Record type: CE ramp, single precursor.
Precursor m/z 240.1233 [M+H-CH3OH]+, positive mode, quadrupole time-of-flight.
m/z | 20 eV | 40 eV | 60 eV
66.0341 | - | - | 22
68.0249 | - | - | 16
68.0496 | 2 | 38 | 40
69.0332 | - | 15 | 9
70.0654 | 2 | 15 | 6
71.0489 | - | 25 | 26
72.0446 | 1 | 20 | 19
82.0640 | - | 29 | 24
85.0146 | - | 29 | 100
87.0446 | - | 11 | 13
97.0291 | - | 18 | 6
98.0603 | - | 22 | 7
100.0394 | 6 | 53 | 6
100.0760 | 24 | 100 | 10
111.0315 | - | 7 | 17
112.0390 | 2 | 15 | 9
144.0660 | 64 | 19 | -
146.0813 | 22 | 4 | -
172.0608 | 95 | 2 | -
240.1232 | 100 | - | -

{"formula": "C13H21NO5", "smiles": "COC1(CC(=O)N2CCC(OC)(C(=O)O)C2)CCC1", "name": "3-methoxy-1-[2-(1-methoxycyclobutyl)acetyl]pyrrolidine-3-carboxylic acid"}
